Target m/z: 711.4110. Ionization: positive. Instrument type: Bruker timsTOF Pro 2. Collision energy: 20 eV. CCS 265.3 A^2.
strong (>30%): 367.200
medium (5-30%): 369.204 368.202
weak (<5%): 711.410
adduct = [2M+Na]+
formula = C20H28N2O3
fragments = 367.200 C20H28N2NaO3+
